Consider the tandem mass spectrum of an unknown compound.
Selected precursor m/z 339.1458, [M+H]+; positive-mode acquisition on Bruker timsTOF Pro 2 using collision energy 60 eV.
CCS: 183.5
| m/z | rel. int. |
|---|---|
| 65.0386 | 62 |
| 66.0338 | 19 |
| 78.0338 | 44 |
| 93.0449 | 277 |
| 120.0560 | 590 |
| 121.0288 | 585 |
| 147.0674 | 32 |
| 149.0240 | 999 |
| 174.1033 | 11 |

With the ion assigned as [M+H]+, the free molecule has mass 339.1458 - 1.0073 = 338.1385.
Within 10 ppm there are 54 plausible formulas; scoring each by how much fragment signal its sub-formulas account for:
C11H18N10OS -0.2 ppm, 100%
C15H19FN4O4 -1.5 ppm, 100%
C18H18N4O3 +1.9 ppm, 100%
C16H23N2O4P -3.0 ppm, 100%
Result: C18H18N4O3 (+1.9 ppm, RDBE 12). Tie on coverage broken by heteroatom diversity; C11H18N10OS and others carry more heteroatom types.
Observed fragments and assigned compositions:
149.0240 C8H5O3+, loss of C10H14N4
121.0288 C7H5O2+, loss of C11H14N4O
120.0560 C6H6N3+, loss of C12H13NO3
78.0338 C5H4N+, loss of C13H15N3O3
65.0386 C5H5+, loss of C13H14N4O3
Assign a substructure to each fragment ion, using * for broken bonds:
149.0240 *C(=O)c1ccc2c(c1)OCO2
121.0288 *c1ccc2c(c1)OCO2
120.0560 *c1nnc2ccccn12
Result: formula C18H18N4O3, SMILES CC(C)C(NC(=O)c1ccc2c(c1)OCO2)c1nnc2ccccn12
